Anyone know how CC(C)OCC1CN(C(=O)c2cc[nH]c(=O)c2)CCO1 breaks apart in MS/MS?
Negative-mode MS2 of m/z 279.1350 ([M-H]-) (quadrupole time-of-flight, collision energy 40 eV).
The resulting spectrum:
Short, <5%: 120.044,136.039,147.059,149.037,205.061,219.075
Medium, 5-30%: 93.022,138.018
Tall, >30%: 94.031,279.134
